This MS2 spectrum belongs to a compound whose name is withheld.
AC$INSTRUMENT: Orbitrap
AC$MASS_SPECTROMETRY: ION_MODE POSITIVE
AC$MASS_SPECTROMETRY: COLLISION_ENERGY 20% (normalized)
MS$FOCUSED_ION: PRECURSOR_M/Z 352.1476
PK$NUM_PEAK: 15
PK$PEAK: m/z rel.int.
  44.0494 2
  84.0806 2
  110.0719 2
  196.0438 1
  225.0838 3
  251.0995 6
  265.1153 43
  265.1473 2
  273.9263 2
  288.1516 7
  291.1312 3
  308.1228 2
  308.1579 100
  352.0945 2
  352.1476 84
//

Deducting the [M+H]+ adduct from the precursor gives 352.1476 - 1.0073 = 351.1403 Da.
33 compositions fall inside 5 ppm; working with C17H19F2N3O3 (+2.5 ppm; RDBE 9).
MS2 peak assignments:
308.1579 C16H20F2N3O+, loss of carbon dioxide (CO2)
265.1153 C14H15F2N2O+, loss of C3H5NO2
251.0995 C13H13F2N2O+, loss of C4H7NO2
Matched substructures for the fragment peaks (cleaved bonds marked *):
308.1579 *c1cn(CC)c2c(F)c(N3CCNC(C)C3)c(F)cc2c1=O
What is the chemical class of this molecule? Organoheterocyclic compounds > Quinolines and derivatives > Quinoline carboxylic acids
The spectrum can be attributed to lomefloxacin, C17H19F2N3O3, O=c1c(C(=O)O)cn(CC)c2c(F)c(N3CCNC(C)C3)c(F)cc12.
